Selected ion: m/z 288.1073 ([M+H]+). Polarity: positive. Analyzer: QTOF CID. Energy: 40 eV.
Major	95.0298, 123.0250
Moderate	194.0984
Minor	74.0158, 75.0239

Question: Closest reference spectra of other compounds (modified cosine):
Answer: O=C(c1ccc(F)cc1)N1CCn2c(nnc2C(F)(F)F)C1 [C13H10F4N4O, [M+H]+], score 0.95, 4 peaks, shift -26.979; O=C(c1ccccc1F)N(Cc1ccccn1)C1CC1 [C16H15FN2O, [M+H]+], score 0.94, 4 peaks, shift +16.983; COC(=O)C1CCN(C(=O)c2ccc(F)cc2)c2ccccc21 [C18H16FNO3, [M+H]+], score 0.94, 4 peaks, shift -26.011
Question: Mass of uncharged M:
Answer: 287.0991
Question: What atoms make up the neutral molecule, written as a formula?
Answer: C13H18FNO3S
Question: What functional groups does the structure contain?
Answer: amide; sulfone; benzene ring; aryl fluoride
Question: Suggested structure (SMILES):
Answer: CCS(=O)(=O)CC(C)N(C)C(=O)c1cccc(F)c1
